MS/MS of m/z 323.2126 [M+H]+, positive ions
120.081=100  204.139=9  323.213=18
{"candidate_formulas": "C21H26N2O (+2.5 ppm), C20H31ClO (-3.2 ppm), C11H24F2N8O (+3.8 ppm), C13H30N4O3S (+4.5 ppm), C15H31ClN2O3 (+9.3 ppm); 17 CHNOPSFCl formulas within 10 ppm", "formula": "C21H26N2O", "fragments": "204.139 C13H18NO+; 120.081 C8H10N+", "smiles": "CC(CNC(=O)c1ccc(C2CCCCC2)cc1)c1ccncc1", "instrument": "Bruker timsTOF Pro 2", "collision_energy": "20 eV", "ccs": "192.4"}
